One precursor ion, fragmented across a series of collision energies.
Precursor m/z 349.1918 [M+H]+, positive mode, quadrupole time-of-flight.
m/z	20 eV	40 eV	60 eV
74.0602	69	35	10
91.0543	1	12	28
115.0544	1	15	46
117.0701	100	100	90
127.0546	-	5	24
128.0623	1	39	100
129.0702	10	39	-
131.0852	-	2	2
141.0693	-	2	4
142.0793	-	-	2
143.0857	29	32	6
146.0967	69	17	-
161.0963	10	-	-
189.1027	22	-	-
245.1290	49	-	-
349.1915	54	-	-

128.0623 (C10H8+) becomes the base peak at high energy, while 117.0701 (C9H9+) holds that role at low energy.
Fragments: 245.1290 C14H17N2O2+; 189.1027 C11H13N2O+; 146.0967 C10H12N+; 143.0857 C11H11+; 129.0702 C10H9+; 128.0623 C10H8+; 127.0546 C10H7+; 117.0701 C9H9+
Formula: C22H24N2O2
Smiles: O=C(NC1CCOC(c2ccccc2)C1)NC1C2Cc3ccccc3C21
